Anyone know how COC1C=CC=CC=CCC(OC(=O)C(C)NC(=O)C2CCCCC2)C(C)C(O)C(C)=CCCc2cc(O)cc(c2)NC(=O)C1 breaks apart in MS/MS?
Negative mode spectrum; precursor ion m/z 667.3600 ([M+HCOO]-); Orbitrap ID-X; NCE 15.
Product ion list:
198.1132 999
440.2448 148
621.3566 139
